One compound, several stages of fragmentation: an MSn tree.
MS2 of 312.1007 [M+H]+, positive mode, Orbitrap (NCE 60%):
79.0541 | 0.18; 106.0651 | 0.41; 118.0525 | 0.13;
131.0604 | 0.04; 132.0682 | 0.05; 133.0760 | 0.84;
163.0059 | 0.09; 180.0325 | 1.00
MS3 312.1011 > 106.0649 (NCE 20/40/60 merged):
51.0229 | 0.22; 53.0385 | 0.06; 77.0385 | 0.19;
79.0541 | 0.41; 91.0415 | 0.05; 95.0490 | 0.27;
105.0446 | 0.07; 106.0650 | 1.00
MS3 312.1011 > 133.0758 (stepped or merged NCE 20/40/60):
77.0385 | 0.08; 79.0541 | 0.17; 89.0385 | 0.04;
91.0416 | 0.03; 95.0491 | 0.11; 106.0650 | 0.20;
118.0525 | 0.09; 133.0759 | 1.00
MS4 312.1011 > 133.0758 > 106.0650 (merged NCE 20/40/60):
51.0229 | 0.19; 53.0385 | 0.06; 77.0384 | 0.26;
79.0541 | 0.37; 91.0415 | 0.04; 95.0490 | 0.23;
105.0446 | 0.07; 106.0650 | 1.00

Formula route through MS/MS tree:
C16H15ClN5+ -(C9H7ClN4)-> C7H8N+
C16H15ClN5+ -(C8H6ClN3)-> C8H9N2+ -(CHN)-> C7H8N+
{"formula": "C16H14ClN5", "smiles": "Clc1ccc2ncnc(N3C4CCC3c3cn[nH]c3C4)c2c1"}
